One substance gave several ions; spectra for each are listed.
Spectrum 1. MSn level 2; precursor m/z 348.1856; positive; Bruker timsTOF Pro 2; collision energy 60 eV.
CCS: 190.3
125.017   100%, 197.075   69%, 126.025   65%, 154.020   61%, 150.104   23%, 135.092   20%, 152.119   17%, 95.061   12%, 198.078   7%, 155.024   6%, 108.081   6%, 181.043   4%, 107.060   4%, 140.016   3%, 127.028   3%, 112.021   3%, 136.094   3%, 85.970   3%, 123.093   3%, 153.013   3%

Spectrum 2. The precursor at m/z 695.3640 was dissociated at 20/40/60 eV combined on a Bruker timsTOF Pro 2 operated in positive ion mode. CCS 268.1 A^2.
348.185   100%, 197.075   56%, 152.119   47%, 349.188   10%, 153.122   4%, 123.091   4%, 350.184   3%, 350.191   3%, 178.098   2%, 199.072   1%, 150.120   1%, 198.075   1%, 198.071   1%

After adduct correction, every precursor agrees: 347.1783 from 348.1856 as [M+H]+; 347.1784 from 695.3640 as [2M+H]+.
- Proposed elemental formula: C17H25N5OS
- Exercise: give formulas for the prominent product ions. from the [2M+H]+ precursor, 348.185 C17H26N5OS+; 197.075 C9H13N2OS+; 152.119 C8H14N3+; 123.091 C7H11N2+
- Inferred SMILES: Cc1nc(CC(C)C)c(NC(=O)N2CCC(c3c[nH]cn3)CC2)s1
